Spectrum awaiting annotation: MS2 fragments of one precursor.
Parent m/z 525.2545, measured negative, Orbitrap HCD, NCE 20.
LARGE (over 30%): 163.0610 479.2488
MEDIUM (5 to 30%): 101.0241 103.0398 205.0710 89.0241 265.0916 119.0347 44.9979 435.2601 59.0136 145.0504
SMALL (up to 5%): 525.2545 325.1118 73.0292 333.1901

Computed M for [M+HCOO]-: 525.2545 - 44.9982 = 480.2563
Formula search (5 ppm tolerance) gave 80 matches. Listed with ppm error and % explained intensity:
C19H32N10O5 +1.2 ppm, 100%
C23H41FO7S +1.2 ppm, 100%
C22H40O11 -1.6 ppm, 100%
C25H38FN2O4P +2.0 ppm, 100%
C17H37N8O6P -2.2 ppm, 100%
Rather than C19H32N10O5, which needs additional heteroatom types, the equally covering C22H40O11 is selected (-1.6 ppm, RDBE 3).
With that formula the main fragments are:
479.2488 C22H39O11-, loss of formic acid from the adduct (CH2O2)
205.0710 C8H13O6-, loss of C15H28O7
163.0610 C6H11O5-, loss of C17H30O8
103.0398 C4H7O3-, loss of C19H34O10
101.0241 C4H5O3-, loss of C19H36O10
To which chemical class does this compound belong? Fatty acyl glycosides
Best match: CC(=CCCC(C)(C)O)CCOC1OC(COC2OC(C)C(O)C(O)C2O)C(O)C(O)C1O [C22H40O11]
